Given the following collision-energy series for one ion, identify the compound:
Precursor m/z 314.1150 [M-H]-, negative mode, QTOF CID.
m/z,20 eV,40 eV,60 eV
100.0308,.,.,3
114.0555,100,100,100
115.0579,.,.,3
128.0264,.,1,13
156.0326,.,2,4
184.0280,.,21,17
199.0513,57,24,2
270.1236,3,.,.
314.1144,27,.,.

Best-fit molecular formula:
C16H17N3O4
SMILES:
c1cccc2c(=O)n(C)nc(CC(=O)N3CCCC3C(=O)O)c12
